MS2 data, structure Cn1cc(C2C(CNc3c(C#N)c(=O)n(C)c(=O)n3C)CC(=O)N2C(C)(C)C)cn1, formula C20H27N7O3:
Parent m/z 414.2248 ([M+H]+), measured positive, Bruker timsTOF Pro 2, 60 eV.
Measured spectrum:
[83.060,21]; [94.066,8]; [95.060,9]; [96.046,7]; [105.045,7]; [106.065,24]; [107.024,20]; [121.076,100]; [133.077,76]; [135.092,15]; [161.071,40]; [193.071,8]
